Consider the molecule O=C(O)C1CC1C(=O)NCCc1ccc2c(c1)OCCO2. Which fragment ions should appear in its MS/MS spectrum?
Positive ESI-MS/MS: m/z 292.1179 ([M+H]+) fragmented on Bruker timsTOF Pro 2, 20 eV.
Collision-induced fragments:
```
113.0240;3 C5H5O3+
163.0762;100 C10H11O2+
180.1031;8 C10H14NO2+
246.1131;12 C14H16NO3+
274.1084;9 C15H16NO4+
275.0946;8 C15H15O5+
292.1192;9 C15H18NO5+
```
Collision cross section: 166.1
